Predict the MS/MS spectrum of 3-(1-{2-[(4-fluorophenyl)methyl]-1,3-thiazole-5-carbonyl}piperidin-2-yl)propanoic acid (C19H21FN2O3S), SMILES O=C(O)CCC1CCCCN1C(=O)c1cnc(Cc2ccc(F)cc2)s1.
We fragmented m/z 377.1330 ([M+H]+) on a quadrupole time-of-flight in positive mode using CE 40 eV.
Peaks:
strong (>30%): 192.029 [C10H7FNS+] 220.024 [C11H7FNOS+]
medium (5-30%): 109.046 [C7H6F+] 138.092 140.108 [C8H14NO+] 194.044 [C10H9FNS+] 377.135 [C19H22FN2O3S+]
